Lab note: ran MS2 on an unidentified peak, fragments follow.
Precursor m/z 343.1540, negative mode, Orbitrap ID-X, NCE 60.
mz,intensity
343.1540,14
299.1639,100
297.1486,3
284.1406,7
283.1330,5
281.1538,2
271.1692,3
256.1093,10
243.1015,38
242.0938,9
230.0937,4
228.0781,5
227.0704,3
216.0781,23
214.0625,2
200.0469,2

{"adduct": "[M-H]-", "formula": "C20H24O5", "groups": "lactone; ketone; phenol; benzene ring", "smiles": "O=C1c2cc(C(C)C)c(O)c(O)c2C23CCCC(C)(C)C2C1OC3=O", "name": "Galdosol"}
